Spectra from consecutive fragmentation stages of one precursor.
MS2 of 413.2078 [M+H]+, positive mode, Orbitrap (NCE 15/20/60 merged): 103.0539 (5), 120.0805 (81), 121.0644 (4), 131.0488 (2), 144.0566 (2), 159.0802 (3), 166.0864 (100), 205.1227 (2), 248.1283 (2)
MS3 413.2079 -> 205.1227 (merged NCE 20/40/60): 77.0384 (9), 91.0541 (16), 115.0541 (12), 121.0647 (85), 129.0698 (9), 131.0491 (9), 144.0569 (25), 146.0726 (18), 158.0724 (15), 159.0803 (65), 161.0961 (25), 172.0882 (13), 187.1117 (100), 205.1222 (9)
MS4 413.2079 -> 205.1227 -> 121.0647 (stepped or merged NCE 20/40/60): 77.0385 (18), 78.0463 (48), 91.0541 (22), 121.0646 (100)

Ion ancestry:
C23H29N2O5+ -(C10H12N2O3)-> C13H17O2+ -(C5H8O)-> C8H9O+
{"formula": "C23H28N2O5", "smiles": "c1cc(C2(CNC(=O)NC(Cc3ccccc3)C(=O)O)CCOCC2)ccc1OC"}
